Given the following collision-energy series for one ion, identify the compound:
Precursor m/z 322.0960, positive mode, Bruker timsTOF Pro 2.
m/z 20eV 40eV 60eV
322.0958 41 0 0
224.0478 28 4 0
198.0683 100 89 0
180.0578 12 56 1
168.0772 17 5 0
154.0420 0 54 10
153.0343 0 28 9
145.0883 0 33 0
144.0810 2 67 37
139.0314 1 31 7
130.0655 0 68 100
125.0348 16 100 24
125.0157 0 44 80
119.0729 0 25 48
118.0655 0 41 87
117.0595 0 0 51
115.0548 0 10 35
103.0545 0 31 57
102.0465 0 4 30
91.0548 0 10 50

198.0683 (C10H13ClNO+) rules the low-energy spectrum, and 130.0655 (C9H8N+) rules the high-energy one.
1. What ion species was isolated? [M+H]+
2. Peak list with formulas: 224.0478 C11H11ClNO2+; 198.0683 C10H13ClNO+; 180.0578 C10H11ClN+; 168.0772 C7H10N3O2+; 154.0420 C8H9ClN+; 145.0883 C10H11N+; 144.0810 C10H10N+; 139.0314 C8H8Cl+
3. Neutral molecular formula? C15H16ClN3O3
4. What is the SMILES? Cc1cc(NC(=O)N2CCOC(c3ccccc3Cl)C2)no1
